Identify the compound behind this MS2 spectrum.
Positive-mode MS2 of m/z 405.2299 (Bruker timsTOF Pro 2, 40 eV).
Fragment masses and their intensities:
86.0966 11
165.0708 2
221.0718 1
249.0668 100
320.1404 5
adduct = [M+H]+
formula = C24H28N4O2
groups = amide; tertiary amine; benzene ring; piperidine
smiles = CC(C)(CNC(=O)c1ccc(-c2nnc(-c3ccccc3)o2)cc1)N1CCCCC1
